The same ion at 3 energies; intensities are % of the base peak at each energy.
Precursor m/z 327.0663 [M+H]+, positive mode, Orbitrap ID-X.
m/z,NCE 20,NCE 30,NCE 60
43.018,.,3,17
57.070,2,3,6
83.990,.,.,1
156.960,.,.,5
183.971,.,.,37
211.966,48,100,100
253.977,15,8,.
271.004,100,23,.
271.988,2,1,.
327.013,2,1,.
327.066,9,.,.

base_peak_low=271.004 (C11H9Cl2N2O2+); base_peak_high=211.966 (C9H4Cl2NO+)
{"fragments": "271.004 C11H9Cl2N2O2+; 253.977 C11H6Cl2NO2+; 211.966 C9H4Cl2NO+; 183.971 C8H4Cl2N+", "formula": "C15H16Cl2N2O2", "name": "N-tert-butyl-3-(2,6-dichlorophenyl)-5-methyl-1,2-oxazole-4-carboxamide", "smiles": "Cc1onc(-c2c(Cl)cccc2Cl)c1C(=O)NC(C)(C)C"}
